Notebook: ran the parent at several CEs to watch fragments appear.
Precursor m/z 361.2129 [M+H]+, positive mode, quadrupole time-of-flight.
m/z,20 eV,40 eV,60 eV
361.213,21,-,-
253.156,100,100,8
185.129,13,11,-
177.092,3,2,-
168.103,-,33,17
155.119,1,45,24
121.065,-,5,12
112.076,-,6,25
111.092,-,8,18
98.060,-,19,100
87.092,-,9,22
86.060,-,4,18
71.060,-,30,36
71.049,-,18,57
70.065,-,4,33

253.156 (C13H21N2O3+) is most intense at low collision energy but is overtaken by 98.060 (C5H8NO+) at high collision energy.
Determine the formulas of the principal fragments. 253.156 C13H21N2O3+, 185.129 C9H17N2O2+, 168.103 C9H14NO2+, 155.119 C8H15N2O+, 121.065 C8H9O+, 112.076 C6H10NO+, 111.092 C6H11N2+, 98.060 C5H8NO+
What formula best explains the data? C20H28N2O4
Deduced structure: Cc1ccccc1OCCCC(=O)N1CCN(C(=O)C2CCCO2)CC1
Exam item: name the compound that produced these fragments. 4-(2-methylphenoxy)-1-[4-(oxolane-2-carbonyl)piperazin-1-yl]butan-1-one
